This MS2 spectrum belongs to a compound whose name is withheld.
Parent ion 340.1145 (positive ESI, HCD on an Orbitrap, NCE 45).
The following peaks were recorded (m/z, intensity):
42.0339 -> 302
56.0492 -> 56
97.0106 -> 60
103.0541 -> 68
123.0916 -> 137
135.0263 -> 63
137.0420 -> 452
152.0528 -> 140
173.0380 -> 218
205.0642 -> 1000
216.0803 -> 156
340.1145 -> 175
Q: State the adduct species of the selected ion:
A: [M+H]+
Q: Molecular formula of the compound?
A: C15H21N3O2S2
Q: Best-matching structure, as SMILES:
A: CC(C)c1nc(S(=O)(=O)N2CCC(c3ccsc3)C2)cn1C
